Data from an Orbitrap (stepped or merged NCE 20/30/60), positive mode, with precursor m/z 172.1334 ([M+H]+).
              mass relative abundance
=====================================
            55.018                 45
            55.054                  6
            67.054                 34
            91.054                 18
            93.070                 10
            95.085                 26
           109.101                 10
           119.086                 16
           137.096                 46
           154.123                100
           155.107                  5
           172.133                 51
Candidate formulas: C9H17NO2 (+1.1 ppm)
Composition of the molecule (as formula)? C9H17NO2
Fragment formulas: 154.123 C9H16NO+, 137.096 C9H13O+, 55.018 C3H3O+
Which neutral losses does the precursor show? H2O (water) to 154.123
Total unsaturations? 2
functional_groups: carboxylic acid; primary amine
Structure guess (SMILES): NCC1(CC(=O)O)CCCCC1
State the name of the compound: gabapentin
